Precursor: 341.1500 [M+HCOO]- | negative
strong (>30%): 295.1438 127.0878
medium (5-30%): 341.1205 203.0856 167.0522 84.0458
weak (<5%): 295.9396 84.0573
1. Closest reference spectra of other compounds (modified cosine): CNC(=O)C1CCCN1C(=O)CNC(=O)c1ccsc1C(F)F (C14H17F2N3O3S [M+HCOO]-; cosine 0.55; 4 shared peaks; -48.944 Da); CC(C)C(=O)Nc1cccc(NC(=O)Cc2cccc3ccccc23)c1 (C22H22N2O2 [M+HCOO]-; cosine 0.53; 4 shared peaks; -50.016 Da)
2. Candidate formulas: C15H24ClF3 (-0.2 ppm), C18H20N2O2 (-2.3 ppm), C11H25FN4S2 (+4.5 ppm); 23 CHNOPSFCl formulas within 10 ppm
3. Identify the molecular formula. C18H20N2O2
4. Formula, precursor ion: C19H21N2O4-
5. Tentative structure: CC1CN(C(=O)Cc2cccc3ccccc23)CC1C(N)=O
6. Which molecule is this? (3S,4S)-4-methyl-1-[2-(naphthalen-1-yl)acetyl]pyrrolidine-3-carboxamide
7. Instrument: Bruker timsTOF Pro 2
8. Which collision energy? 20/40/60 eV combined
9. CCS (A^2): 182.9
